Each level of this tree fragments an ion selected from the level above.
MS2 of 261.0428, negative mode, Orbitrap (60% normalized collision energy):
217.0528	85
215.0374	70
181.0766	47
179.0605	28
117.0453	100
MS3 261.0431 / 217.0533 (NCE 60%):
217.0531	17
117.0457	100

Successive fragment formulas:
C13H10ClN2O2-, minus CO2 gives C12H10ClN2-
1. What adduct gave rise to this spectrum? [M-H]-
2. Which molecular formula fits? C13H11ClN2O2
3. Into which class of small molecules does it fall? Pyridines and derivatives / Pyridinecarboxylic acids and derivatives
4. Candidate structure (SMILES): c1ccc(Cl)c(C)c1Nc1ncccc1C(=O)O
5. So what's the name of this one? Clonixin
